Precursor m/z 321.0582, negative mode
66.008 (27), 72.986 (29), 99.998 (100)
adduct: [M-H]-
formula: C14H15ClN4OS
precursor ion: C14H14ClN4OS-
fragments: 99.998 C2H2N3S-
smiles: O=C(Nc1nncs1)NC(c1ccc(Cl)cc1)C1CCC1
instrument: Bruker timsTOF Pro 2
collision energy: 60 eV
ccs: 260.4
